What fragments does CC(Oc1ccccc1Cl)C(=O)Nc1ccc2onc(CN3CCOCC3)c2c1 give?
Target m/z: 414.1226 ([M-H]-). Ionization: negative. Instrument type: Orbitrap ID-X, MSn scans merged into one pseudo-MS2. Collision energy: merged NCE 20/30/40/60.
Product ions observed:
质荷比       相对强度 %
41.9984   2
50.0035   9
103.0302  44
126.9953  13
131.0250  4
144.0453  14
159.0197  100
186.0429  3
206.0483  4
242.0250  11
314.0459  60
414.1227  5
